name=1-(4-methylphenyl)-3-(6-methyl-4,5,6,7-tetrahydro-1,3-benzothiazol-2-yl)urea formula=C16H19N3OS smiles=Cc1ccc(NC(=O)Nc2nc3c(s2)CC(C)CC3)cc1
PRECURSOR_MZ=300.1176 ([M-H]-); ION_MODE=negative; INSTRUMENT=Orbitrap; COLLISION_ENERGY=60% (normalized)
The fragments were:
major (over 30%): [57.9751 / 106.0655 / 140.0531 / 167.0639]
moderate (5 to 30%): [133.0763]
minor (up to 5%): [41.0140 / 125.0296]
